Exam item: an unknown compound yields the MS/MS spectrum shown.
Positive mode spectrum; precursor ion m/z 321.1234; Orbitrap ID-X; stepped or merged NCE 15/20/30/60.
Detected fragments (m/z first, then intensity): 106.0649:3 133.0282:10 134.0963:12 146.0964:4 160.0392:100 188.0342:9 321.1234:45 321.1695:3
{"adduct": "[M+H]+", "formula": "C19H16N2O3", "smiles": "O=C1c2ccccc2C(=O)N1CC(=O)N1CCCc2ccccc21"}
